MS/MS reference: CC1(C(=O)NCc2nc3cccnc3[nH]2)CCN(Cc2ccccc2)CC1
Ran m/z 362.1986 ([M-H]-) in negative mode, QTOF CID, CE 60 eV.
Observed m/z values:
- major (>30%): 118.041 [C6H4N3-]; 131.049
- moderate (5-30%): 145.053 [C7H5N4-]; 215.094 [C11H11N4O-]; 270.137 [C14H16N5O-]
